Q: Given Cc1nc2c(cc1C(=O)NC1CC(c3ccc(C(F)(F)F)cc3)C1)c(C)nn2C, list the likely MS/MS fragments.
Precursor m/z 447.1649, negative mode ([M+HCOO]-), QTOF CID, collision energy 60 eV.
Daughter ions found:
      m/z    Height annotation
 229.1094      0.11 C12H13N4O-
 199.0613      0.02 C10H7N4O-
 160.0882      1.00  C9H10N3-
 145.0646      0.54
Ion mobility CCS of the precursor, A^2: 212.3
